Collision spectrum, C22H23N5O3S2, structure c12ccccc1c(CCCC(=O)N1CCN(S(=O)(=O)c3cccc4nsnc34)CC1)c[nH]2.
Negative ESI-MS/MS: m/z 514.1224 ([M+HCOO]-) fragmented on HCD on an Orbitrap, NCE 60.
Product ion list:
153.0116 100; 135.0013 79 (C6H3N2S-); 150.9960 61; 270.1594 36; 163.0197 33; 198.9627 30; 44.9976 28; 184.0754 21; 64.9696 17 (HO2S-); 227.1174 16; 149.0168 15; 142.0652 10; 91.0293 9 (C5H3N2-); 219.0695 7; 156.0807 7; 116.0497 5 (C8H6N-)
